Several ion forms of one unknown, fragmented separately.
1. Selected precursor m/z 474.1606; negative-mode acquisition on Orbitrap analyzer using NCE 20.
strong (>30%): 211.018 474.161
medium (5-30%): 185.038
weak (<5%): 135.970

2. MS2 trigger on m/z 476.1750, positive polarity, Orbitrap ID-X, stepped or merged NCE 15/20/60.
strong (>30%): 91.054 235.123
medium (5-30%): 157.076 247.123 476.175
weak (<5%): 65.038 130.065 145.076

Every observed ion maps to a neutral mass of 475.1679 from 474.1606 as [M-H]-; 475.1677 from 476.1750 as [M+H]+.
Elemental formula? C25H25N5O3S. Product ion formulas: from the [M-H]- precursor, 211.018 C8H7N2O3S-; 185.038 C7H9N2O2S-. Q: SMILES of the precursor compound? NS(=O)(=O)c1cccc(CNC(=O)NCc2cn(Cc3ccccc3)nc2-c2ccccc2)c1.
